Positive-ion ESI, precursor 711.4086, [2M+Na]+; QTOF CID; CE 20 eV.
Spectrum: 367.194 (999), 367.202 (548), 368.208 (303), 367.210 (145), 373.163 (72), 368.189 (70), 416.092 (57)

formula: C20H28N2O3
